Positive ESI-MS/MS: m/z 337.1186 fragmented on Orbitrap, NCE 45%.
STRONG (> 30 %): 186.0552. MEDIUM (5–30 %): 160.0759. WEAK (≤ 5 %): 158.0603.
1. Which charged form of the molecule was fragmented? [M+H]+
2. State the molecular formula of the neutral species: C19H16N2O4
3. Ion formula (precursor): C19H17N2O4+
4. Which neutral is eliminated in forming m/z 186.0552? C8H9NO2
5. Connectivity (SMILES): Cn1cc(C(=O)Nc2ccc3c(c2)OCCO3)c2ccccc2c1=O
6. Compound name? CeMMEC1
